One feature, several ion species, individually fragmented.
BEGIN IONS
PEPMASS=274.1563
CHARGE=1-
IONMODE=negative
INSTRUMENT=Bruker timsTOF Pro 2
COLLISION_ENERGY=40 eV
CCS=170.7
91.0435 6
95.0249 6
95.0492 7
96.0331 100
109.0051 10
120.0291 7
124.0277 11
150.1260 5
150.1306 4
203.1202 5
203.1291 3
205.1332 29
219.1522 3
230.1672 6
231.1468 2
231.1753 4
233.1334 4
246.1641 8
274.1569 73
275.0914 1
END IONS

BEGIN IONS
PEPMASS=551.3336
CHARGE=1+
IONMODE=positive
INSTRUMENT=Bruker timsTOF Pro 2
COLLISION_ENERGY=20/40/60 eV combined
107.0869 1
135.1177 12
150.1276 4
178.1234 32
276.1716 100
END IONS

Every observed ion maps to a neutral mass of 275.1636 from 274.1563 as [M-H]-, 275.1632 from 551.3336 as [2M+H]+.
1. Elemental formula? C15H21N3O2
2. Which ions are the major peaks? from the [2M+H]+ precursor, 276.1716 C15H22N3O2+; 178.1234 C11H16NO+; 150.1276 C10H16N+; 135.1177 C10H15+
3. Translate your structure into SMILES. Cc1nocc1NC(=O)N1CC2CC3CC(C2)CC1C3
